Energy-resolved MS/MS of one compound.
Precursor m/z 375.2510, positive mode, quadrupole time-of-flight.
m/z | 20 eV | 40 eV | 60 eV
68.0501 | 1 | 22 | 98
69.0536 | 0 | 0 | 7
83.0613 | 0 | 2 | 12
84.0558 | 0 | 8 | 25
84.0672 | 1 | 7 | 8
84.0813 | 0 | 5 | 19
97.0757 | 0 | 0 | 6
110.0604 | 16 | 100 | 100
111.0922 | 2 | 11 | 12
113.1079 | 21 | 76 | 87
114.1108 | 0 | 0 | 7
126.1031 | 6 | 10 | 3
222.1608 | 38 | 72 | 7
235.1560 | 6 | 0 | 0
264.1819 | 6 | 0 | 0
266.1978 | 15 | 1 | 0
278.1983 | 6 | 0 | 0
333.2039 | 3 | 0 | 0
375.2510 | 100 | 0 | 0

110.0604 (C6H8NO+) becomes the base peak at high energy, while 375.2510 (C19H31N6O2+) holds that role at low energy.
Question: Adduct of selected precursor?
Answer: [M+H]+
Question: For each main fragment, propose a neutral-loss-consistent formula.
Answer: 266.1978 C13H24N5O+; 222.1608 C12H20N3O+; 126.1031 C6H12N3+; 113.1079 C6H13N2+; 111.0922 C6H11N2+; 110.0604 C6H8NO+; 84.0813 C5H10N+; 84.0558 C3H6N3+
Question: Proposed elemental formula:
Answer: C19H30N6O2
Question: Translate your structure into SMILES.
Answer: Cc1noc(C)c1CN1CCN(C(C)C(=O)Nc2ccnn2C(C)C)CC1
